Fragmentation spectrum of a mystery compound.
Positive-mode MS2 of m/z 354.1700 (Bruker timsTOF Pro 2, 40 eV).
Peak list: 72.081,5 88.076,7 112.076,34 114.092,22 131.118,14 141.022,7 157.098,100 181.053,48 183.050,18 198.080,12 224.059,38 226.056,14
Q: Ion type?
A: [M+H]+
Q: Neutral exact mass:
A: 353.1619
Q: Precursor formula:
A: C16H25ClN5O2+
Q: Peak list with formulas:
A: 224.059 C10H11ClN3O+; 198.080 C9H13ClN3+; 181.053 C9H10ClN2+; 157.098 C7H13N2O2+; 141.022 C6H6ClN2+; 131.118 C6H15N2O+; 114.092 C6H12NO+; 112.076 C6H10NO+
Q: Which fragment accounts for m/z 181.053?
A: C9H10ClN2+
Q: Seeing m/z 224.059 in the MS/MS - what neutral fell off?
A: C6H14N2O
Q: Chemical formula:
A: C16H24ClN5O2
Q: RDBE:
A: 7
Q: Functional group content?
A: tertiary amine, aniline nitrogen, urea, pyridine, morpholine, pyrrolidine, aryl chloride
Q: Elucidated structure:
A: CN1CCOC(CNC(=O)NC2CCN(c3ncccc3Cl)C2)C1
